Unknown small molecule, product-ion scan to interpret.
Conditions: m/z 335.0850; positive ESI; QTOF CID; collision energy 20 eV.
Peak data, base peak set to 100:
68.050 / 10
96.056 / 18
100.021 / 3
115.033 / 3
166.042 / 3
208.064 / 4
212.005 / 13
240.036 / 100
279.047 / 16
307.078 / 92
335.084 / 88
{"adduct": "[M+H]+", "formula": "C14H15ClN6S", "smiles": "CCn1c(SCCc2c[nH]nn2)nnc1-c1cccc(Cl)c1"}
